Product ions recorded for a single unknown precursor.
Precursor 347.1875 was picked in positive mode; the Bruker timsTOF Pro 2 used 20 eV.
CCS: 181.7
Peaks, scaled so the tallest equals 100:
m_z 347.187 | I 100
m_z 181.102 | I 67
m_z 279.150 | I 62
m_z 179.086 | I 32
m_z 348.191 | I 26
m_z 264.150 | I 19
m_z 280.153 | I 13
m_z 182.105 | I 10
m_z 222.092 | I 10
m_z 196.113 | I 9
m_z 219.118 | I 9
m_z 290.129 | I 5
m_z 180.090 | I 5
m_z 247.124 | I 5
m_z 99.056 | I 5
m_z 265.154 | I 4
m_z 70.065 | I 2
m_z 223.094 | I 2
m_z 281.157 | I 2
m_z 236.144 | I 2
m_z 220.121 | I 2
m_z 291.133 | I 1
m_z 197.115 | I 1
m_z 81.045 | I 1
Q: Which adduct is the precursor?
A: [M+H]+
Q: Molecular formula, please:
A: C21H22N4O
Q: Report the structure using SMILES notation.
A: N(Cc1ccccc1-c1ccc(Cn2ccnc2)cc1)C(=O)NC1CC1
